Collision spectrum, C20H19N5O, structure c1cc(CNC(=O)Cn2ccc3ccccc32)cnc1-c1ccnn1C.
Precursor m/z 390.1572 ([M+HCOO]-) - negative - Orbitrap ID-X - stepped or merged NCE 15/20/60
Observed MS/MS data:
Large [30-100%]:
116.050 [C8H6N-] / 344.152 [C20H18N5O-]
Medium [5-30%]:
158.072 [C9H8N3-]
Small [0-5%]:
41.998 [CNO-] / 44.998 / 213.077 [C11H9N4O-]
